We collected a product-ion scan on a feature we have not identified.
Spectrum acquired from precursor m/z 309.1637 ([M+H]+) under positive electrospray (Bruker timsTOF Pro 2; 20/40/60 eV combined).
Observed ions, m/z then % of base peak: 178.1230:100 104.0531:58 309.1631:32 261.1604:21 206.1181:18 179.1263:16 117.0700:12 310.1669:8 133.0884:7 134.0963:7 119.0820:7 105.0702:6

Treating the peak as [M+H]+ leaves a neutral of 309.1637 - 1.0073 = 308.1564 Da.
Mass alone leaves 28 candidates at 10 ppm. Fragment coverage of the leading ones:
C16H24N2O2S +1.9 ppm, 91%
C11H25ClN6S +4.6 ppm, 76%
C9H21FN8OS +6.9 ppm, 90%
C16H21FN2O3 +9.1 ppm, 69%
Scoring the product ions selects C16H24N2O2S (mass error +1.9 ppm, RDBE 6).
Which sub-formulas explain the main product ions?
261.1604 C15H21N2O2+, loss of methanethiol (CH4S)
206.1181 C12H16NO2+, loss of C4H9NS
178.1230 C11H16NO+, loss of C5H9NOS
134.0963 C9H12N+, loss of C7H13NO2S
133.0884 C9H11N+, loss of C7H14NO2S
117.0700 C9H9+, loss of C7H16N2O2S
104.0531 C4H10NS+, loss of C12H15NO2
Annotated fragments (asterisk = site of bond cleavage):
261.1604 *CCC(N)C(=O)N1CCOC(c2ccccc2C)C1
206.1181 *C(=O)N1CCOC(c2ccccc2C)C1
178.1230 *N1CCOC(c2ccccc2C)C1
117.0700 *CC(*)c1ccccc1C
Answer: 2-amino-1-[2-(2-methylphenyl)morpholin-4-yl]-4-(methylsulfanyl)butan-1-one; C16H24N2O2S; CSCCC(N)C(=O)N1CCOC(c2ccccc2C)C1
